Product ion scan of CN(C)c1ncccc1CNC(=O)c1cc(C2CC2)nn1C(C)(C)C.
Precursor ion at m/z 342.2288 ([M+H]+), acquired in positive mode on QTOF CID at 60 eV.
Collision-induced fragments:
Mz = [92.0497,135.0922,135.0557,123.0920,65.0388,77.0387,94.0653,119.0608,118.0654,121.0762,120.0683]
rel = [100,43,22,14,8,7,6,4,3,3,3]
CCS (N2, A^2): 192.1
